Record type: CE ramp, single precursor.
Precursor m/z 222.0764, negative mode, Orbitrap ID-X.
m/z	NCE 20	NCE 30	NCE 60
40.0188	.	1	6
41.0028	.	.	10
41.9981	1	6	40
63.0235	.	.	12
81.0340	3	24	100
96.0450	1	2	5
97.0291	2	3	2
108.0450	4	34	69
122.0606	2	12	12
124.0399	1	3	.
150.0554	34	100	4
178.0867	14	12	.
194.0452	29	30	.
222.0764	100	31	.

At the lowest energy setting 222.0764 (C11H12NO4-) is the base peak; at the highest, 81.0340 (C5H5O-) is.
Question: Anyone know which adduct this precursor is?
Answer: [M-H]-
Question: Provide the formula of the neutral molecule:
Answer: C11H13NO4
Question: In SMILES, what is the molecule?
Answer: Cc1occc1C(=O)NC1(C(=O)O)CCC1
